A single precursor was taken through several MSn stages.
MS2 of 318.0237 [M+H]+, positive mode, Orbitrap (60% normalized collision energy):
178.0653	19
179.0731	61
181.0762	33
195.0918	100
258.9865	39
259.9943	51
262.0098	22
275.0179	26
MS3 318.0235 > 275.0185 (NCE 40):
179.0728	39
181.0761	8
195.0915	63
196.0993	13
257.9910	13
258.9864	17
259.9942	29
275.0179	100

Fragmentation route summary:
C14H13BrN3O+ -(CHNO)-> C13H12BrN2+
Q: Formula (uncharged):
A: C14H12BrN3O
Q: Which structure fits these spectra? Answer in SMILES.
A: Nc1ncc(Br)cc1-c1ccc2c(c1)CCNC2=O
